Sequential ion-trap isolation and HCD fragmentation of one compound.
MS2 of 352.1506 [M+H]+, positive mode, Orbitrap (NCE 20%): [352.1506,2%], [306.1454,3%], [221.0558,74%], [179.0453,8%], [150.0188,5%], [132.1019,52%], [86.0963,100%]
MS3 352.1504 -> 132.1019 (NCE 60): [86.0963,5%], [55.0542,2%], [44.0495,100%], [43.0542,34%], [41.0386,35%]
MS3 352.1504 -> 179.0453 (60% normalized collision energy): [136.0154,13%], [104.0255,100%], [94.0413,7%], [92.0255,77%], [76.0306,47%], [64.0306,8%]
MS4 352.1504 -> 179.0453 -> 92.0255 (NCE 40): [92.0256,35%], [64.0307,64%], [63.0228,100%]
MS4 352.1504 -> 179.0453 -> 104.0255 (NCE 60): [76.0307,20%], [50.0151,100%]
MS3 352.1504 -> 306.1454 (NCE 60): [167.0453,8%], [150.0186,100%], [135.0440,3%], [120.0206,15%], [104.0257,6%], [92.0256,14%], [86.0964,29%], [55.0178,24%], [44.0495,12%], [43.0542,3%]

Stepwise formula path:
C16H22N3O6+ -(C10H8N2O4)-> C6H14NO2+
C16H22N3O6+ -(C8H15NO3)-> C8H7N2O3+ -(C2H3N2O2)-> C6H4O+
C16H22N3O6+ -(C8H15NO3)-> C8H7N2O3+ -(CH3N2O2)-> C7H4O+
C16H22N3O6+ -(CH2O2)-> C15H20N3O4+
What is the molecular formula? C16H21N3O6. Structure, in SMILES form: C(=O)(NCCC(=O)NC(CC(C)C)C(=O)O)c1ccc([N+](=O)[O-])cc1.
